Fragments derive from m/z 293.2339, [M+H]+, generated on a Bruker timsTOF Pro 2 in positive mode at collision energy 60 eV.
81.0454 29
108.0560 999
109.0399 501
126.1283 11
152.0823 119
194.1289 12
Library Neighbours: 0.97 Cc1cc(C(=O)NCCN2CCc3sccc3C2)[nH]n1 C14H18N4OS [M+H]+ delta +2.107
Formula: C16H28N4O
Fragments: 152.0823 C7H10N3O+; 109.0399 C5H5N2O+; 108.0560 C5H6N3+
Groups: amide, tertiary amine, pyrazole
Smiles: CCCN(CCN1CCCCCC1)C(=O)c1n[nH]cc1C
